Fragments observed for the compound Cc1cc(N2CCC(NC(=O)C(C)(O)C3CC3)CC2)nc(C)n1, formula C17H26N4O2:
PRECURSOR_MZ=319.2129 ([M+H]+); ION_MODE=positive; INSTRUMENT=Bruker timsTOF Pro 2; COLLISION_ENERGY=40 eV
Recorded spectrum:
217.1454(100) = C12H17N4+; 136.0872(94) = C7H10N3+; 190.1344(64) = C11H16N3+; 95.0493(45) = C6H7O+; 301.2029(39) = C17H25N4O+; 233.1399(30) = C12H17N4O+; 207.1607(30) = C11H19N4+; 319.2133(21) = C17H27N4O2+; 109.0762(13) = C6H9N2+; 162.1029(13) = C9H12N3+; 273.2079(13) = C16H25N4+; 124.0871(10) = C6H10N3+; 67.0546(9) = C5H7+; 150.1001(8); 135.0922(6) = C8H11N2+; 235.1550(6) = C12H19N4O+
Ion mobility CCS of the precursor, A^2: 185.5
